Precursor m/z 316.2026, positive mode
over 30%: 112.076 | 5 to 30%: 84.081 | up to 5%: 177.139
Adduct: [M+H]+
Formula: C18H25N3O2
Fragments: 112.076 C6H10NO+; 84.081 C5H10N+
Diagnostic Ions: 84.081 = tetrahydropyridinium (piperidine type)
Smiles: C1CCN(c2ccccc2NC(=O)C2CCCC(=O)N2C)CC1
Name: 1-methyl-6-oxo-N-[2-(piperidin-1-yl)phenyl]piperidine-2-carboxamide
Instrument: Bruker timsTOF Pro 2
Collision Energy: 40 eV
Ccs: 174.6
